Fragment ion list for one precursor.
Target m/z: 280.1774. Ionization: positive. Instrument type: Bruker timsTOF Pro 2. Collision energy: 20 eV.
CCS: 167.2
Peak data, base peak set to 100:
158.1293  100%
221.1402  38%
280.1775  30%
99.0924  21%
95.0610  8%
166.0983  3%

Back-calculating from [M+H]+, 280.1774 - 1.0073 yields a neutral mass of 279.1701 Da.
My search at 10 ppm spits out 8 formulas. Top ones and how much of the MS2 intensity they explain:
C10H22FN5O3 -1.9 ppm, 100%
C13H21N5O2 +2.1 ppm, 100%
C8H22ClN9 +5.2 ppm, 95%
Tied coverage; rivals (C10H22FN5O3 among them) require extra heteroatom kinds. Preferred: C13H21N5O2, +2.1 ppm, RDBE 6.
Explaining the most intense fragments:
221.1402 C11H17N4O+, loss of C2H5NO
166.0983 C8H12N3O+, loss of C5H10N2O
158.1293 C7H16N3O+, loss of C6H6N2O
99.0924 C5H11N2+, loss of C8H11N3O2
95.0610 C5H7N2+, loss of C8H15N3O2
Which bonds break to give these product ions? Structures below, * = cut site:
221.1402 *CN1CCN(C(=O)Cc2cnn(C)c2)CC1
158.1293 *N1CCN(CC(=O)NC)CC1
99.0924 *CN1CCN(*)CC1
95.0610 *Cc1cnn(C)c1
What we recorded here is N-methyl-2-{4-[2-(1-methyl-1H-pyrazol-4-yl)acetyl]piperazin-1-yl}acetamide, with formula C13H21N5O2 and SMILES CNC(=O)CN1CCN(C(=O)Cc2cnn(C)c2)CC1.
